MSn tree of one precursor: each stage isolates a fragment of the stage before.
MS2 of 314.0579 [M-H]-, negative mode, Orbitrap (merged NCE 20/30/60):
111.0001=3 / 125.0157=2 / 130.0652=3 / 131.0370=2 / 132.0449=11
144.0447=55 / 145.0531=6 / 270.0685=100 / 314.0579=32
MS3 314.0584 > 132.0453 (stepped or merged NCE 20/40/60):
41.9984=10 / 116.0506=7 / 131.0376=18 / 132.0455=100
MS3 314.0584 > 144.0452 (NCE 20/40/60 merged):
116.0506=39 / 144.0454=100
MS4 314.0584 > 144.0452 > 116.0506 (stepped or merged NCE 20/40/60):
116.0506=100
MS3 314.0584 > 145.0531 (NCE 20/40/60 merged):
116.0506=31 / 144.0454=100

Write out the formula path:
C17H13ClNO3- -(C9H7ClO2)-> C8H6NO-
C17H13ClNO3- -(C8H7ClO2)-> C9H6NO- -(CO)-> C8H6N-
C17H13ClNO3- -(C8H6ClO2)-> C9H7NO-
{"formula": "C17H14ClNO3", "smiles": "O=C(O)CN1C(=O)C(Cc2ccc(Cl)cc2)c2ccccc21"}
